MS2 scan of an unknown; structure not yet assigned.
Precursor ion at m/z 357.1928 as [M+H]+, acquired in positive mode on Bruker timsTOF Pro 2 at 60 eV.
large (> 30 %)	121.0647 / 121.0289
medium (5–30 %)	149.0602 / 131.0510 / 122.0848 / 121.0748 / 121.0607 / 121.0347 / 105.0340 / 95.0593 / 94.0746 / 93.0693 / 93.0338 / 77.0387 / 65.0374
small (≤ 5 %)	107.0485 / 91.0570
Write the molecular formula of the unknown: C19H24N4O3
functional_groups: amide; benzene ring; pyrrolidine; pyrazole
Give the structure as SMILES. CCOc1ccccc1C(=O)N1CCCC1C(=O)NC(C)c1cn[nH]c1
